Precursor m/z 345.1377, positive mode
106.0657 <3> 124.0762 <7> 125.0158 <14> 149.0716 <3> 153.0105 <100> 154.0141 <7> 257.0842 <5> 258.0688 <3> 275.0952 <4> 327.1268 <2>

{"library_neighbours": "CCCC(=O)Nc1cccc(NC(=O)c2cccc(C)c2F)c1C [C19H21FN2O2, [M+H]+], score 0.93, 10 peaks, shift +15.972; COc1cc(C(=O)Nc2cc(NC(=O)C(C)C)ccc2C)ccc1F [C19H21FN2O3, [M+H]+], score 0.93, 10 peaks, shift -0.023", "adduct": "[M+H]+", "formula": "C19H21ClN2O2", "diagnostic_ions": "125.0158 = chlorobenzyl", "smiles": "Cc1ccc(NC(=O)C(C)C)cc1NC(=O)c1cccc(C)c1Cl", "name": "2-chloro-3-methyl-N-[2-methyl-5-(2-methylpropanamido)phenyl]benzamide", "instrument": "Bruker timsTOF Pro 2", "collision_energy": "40 eV"}
